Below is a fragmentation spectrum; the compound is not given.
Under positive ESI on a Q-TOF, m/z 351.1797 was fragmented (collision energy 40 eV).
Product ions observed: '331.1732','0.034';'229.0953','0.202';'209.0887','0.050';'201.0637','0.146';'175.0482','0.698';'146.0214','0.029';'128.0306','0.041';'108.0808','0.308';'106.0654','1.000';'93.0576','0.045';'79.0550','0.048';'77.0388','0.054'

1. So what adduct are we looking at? [M+H]+
2. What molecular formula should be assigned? C18H21F3N4
3. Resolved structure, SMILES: Cc1ncccc1CNC1CCN(c2ccc(C(F)(F)F)cn2)CC1
